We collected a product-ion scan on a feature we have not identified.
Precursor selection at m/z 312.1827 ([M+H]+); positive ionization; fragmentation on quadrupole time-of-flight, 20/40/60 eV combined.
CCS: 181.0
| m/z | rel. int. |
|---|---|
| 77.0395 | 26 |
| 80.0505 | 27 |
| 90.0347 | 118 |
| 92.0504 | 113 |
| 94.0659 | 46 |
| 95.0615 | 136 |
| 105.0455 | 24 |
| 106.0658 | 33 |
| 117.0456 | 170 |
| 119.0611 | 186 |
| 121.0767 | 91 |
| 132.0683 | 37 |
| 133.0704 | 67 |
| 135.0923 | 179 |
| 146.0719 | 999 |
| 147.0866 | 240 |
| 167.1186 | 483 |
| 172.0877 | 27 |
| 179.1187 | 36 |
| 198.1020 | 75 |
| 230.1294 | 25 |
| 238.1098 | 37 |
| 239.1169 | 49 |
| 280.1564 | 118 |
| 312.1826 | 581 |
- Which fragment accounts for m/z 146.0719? C8H8N3+
- Which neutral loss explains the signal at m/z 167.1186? C8H7N3
- Determine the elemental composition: C17H21N5O
- Any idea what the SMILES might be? C1(COC)CN(c2nc(C)ccc2C#N)CC1c1cnn(C)c1
